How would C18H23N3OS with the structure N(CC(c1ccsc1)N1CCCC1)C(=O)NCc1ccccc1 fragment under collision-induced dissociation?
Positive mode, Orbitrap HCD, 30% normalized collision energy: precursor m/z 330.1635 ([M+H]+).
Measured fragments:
{"data": [[259.0901, 14, "C14H15N2OS+"], [216.0842, 4], [199.0573, 2], [197.1104, 3, "C10H17N2S+"], [126.0367, 100, "C6H8NS+"], [91.0538, 7, "C7H7+"], [72.0803, 5, "C4H10N+"]]}
